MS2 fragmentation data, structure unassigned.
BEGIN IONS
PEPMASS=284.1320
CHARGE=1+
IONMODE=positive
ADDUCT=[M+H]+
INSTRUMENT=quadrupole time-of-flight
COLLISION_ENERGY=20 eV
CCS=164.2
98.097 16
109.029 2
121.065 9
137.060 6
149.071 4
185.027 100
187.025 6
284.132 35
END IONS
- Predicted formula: C14H21NO3S
- Proposed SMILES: CCOc1ccc(S(=O)(=O)N2CCC(C)CC2)cc1
